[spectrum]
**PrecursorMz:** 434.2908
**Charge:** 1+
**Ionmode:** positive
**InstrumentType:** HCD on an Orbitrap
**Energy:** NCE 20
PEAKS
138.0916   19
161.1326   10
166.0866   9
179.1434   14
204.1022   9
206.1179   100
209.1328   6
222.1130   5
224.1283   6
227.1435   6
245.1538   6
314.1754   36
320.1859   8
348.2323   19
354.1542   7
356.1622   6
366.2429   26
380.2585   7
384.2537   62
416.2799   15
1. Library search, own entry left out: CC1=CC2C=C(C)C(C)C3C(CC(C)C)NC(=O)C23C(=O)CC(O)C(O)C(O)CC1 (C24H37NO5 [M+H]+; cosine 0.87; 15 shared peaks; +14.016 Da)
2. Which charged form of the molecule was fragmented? [M+H]+
3. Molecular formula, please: C25H39NO5
4. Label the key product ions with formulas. 384.2537 C24H34NO3+, 366.2429 C24H32NO2+, 314.1754 C19H24NO3+
5. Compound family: Cytochalasans / Aspochalasins
6. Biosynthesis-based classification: Alkaloids > Pseudoalkaloids > Cytochalasan alkaloids
7. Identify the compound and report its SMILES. COC1CC(=O)C23C(=O)NC(CC(C)C)C2C(C)C(C)=CC3C=C(C)CCC(O)C1O
8. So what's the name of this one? Flavichalasine F
9. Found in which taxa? Aspergillus flavipes
